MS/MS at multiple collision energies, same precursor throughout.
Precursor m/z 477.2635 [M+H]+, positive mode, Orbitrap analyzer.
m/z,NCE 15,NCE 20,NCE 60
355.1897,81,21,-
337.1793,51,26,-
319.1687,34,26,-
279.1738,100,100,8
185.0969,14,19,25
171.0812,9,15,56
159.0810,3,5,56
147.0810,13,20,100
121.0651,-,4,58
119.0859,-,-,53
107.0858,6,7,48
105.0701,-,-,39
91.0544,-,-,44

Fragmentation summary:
355.1897 C22H27O4+, 337.1793 C22H25O3+, 319.1687 C22H23O2+, 185.0969 C10H14FO2+, 147.0810 C10H11O+, 121.0651 C8H9O+, 119.0859 C9H11+, 107.0858 C8H11+
Top-ranked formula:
C27H37FO6
2D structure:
CCCCC(=O)OC1(C(=O)CO)C(C)CC2C3CCC4=CC(=O)C=CC4(C)C3(F)C(O)CC21C
What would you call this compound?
Betamethasone valerate
